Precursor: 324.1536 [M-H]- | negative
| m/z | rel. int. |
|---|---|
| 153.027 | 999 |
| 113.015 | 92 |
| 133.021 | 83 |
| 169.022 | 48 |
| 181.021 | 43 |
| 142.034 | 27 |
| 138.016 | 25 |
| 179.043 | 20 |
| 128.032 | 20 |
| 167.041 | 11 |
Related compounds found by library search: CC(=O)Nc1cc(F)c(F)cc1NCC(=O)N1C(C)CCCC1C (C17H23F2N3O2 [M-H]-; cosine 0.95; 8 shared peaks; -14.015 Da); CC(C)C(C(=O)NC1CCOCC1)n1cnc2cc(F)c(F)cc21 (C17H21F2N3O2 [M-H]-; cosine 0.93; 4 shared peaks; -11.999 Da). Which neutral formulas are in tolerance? C16H21F2N3O2 (+2.1 ppm), C11H22ClF2N7 (+4.8 ppm), C13H25F2N3O2S (-8.2 ppm), C22H19N3 (+9.2 ppm); 29 CHNOPSFCl formulas within 10 ppm. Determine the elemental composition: C16H21F2N3O2. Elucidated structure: CC(=O)Nc1cc(F)c(F)cc1NCC(=O)N1CCCC(C)C1. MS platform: Bruker timsTOF Pro 2. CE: 60 eV. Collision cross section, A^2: 171.0.
